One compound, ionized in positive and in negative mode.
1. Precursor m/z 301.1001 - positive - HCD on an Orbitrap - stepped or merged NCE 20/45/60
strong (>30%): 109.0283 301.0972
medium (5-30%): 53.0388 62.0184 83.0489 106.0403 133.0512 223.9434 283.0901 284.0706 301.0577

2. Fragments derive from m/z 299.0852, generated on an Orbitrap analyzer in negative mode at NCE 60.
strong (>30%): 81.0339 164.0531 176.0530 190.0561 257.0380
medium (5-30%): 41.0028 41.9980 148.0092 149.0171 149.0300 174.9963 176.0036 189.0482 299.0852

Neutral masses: 300.0928 from 301.1001 as [M+H]+; 300.0925 from 299.0852 as [M-H]-.
Deduce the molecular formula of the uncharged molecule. C16H16N2O2S
Which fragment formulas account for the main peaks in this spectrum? from the [M-H]- precursor, 257.0380 C13H9N2O2S-, 190.0561 C10H10N2S-, 176.0530 C10H10NS-, 164.0531 C9H10NS-, 81.0339 C5H5O-
SMILES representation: Cc1ccc(C(=O)Nc2sc3c(c2C#N)CCC(C)C3)o1
